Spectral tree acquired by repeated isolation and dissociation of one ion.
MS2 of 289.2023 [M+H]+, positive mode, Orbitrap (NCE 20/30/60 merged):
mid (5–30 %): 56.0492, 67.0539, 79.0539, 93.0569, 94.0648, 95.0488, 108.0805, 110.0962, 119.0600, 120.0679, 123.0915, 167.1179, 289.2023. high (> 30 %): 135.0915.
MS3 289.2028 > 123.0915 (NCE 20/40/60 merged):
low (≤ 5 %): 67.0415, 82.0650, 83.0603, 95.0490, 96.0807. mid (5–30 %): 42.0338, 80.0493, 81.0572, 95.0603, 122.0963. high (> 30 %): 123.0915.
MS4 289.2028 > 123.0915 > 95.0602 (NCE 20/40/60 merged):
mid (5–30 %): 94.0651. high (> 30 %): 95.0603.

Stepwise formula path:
C16H25N4O+ -(C9H14N2O)-> C7H11N2+ -(C2H4)-> C5H7N2+
Which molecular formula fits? C16H24N4O. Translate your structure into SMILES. C1CCCC12CNC2C(=O)NCc1c(C2CC2)cnn1C.
